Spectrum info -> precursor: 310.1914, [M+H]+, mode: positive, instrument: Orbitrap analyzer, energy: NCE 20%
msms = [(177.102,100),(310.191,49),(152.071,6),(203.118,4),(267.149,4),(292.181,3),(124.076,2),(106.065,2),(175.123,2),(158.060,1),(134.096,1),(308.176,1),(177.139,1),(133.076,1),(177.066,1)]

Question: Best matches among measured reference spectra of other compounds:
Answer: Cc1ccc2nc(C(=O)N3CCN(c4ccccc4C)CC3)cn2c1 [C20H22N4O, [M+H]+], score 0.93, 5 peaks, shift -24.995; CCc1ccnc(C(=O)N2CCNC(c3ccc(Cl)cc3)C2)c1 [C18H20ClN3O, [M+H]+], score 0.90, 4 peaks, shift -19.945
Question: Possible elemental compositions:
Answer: C19H23N3O (0.0 ppm), C11H25ClFN7 (-0.9 ppm), C14H23F4N3 (+4.2 ppm); 6 CHNOPSFCl formulas within 5 ppm
Question: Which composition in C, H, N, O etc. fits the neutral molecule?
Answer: C19H23N3O
Question: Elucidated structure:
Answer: CCc1cccnc1C(=O)N1CCN(c2cccc(C)c2)CC1
